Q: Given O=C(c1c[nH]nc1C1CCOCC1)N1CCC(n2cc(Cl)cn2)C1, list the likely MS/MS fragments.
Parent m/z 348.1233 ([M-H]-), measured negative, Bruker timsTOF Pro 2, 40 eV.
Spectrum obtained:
100.991 / 100 = C3H2ClN2-
246.125 / 97 = C13H16N3O2-
348.125 / 79 = C16H19ClN5O2-
216.114 / 42 = C12H14N3O-
318.113 / 27 = C15H17ClN5O-
133.041 / 8 = C7H5N2O-
228.114 / 6 = C13H14N3O-
122.048 / 6
Collision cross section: 185.1
